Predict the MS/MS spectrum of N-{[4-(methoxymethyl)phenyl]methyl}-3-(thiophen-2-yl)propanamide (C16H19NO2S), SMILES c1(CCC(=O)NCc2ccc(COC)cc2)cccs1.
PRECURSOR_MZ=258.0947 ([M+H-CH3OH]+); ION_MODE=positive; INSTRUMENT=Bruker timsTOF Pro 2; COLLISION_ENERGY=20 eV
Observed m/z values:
- 30-100%: 120.0815 [C8H10N+] / 258.0947 [C15H16NOS+]
- 5-30%: 154.0329 [C7H8NOS+] / 97.0113 [C5H5S+] / 216.0846 [C13H14NS+] / 199.0580 / 187.0583 / 105.0705 [C8H9+] / 241.0686 [C15H13OS+] / 111.0272 [C6H7S+] / 93.0705 [C7H9+] / 112.0223 / 213.0735
- 0-5%: 229.0679 [C14H13OS+] / 106.0657 [C7H8N+] / 161.0835 [C10H11NO+]
CCS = 149.5
